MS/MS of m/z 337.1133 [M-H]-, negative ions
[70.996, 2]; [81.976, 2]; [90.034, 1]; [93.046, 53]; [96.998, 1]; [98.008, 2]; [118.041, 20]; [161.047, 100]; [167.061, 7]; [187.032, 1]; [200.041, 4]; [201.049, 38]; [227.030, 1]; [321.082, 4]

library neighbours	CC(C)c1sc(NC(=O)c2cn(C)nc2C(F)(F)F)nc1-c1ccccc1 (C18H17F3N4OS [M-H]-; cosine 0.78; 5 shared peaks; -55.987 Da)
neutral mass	338.1201
formula	C18H18N4OS
fragments	321.082 C17H13N4OS-; 201.049 C11H9N2S-; 200.041 C11H8N2S-; 118.041 C6H4N3-; 93.046 C5H5N2-
groups	amide; benzene ring; thiazole
smiles	Cc1nnccc1C(=O)Nc1nc(-c2ccccc2)c(C(C)C)s1
instrument	Bruker timsTOF Pro 2
collision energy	60 eV
ccs	189.4
